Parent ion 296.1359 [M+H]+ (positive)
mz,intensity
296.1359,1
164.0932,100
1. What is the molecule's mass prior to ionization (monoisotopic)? 295.1281
2. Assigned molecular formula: C12H17N5O4
3. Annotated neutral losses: C5H8O4 (an anhydropentose) to 164.0932
4. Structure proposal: CCNc1ncnc2c1ncn2C1OC(CO)C(O)C1O
5. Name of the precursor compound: n6-ethyladenosine
6. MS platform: Orbitrap ID-X
7. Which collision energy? 30% (normalized)
